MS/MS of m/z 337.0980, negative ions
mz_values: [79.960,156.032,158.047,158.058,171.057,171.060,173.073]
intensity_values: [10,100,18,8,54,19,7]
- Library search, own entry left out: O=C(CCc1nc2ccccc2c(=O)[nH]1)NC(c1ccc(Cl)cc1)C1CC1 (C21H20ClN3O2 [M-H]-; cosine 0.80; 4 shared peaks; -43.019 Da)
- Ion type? [M-H]-
- What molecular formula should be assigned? C14H18N4O4S
- Precursor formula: C14H17N4O4S-
- Which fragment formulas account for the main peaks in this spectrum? 173.073 C10H9N2O-; 171.057 C10H7N2O-
- Top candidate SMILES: COc1ccccc1-n1cc(S(=O)(=O)N(C)C(C)C(N)=O)cn1
- Which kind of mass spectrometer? Bruker timsTOF Pro 2
- Which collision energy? 40 eV
- CCS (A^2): 175.9
